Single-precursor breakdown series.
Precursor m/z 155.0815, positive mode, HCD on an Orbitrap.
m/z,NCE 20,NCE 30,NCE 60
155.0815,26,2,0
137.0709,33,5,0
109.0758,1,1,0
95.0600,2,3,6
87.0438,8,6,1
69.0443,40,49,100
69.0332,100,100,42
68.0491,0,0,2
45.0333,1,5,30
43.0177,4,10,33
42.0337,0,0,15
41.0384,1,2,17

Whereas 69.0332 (C4H5O+) is the most intense fragment under gentle conditions, 69.0443 (C3H5N2+) prevails under harsh ones.
{"adduct": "[M+H]+", "fragments": "137.0709 C7H9N2O+; 69.0443 C3H5N2+; 69.0332 C4H5O+; 45.0333 C2H5O+; 43.0177 C2H3O+; 41.0384 C3H5+", "formula": "C7H10N2O2", "smiles": "CC(CC(=O)O)n1cccn1", "name": "3-(1H-Pyrazol-1-yl)butanoic acid"}
